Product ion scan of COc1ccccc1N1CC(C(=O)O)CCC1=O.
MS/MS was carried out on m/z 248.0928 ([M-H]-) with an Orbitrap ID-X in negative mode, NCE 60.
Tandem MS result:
Abundant (above 30% of base peak): 107.0374 [C6H5NO-], 134.0245 [C7H4NO2-]
Less abundant (5-30%): 92.0138, 93.0216 [C5H3NO-], 108.0453 [C6H6NO-]
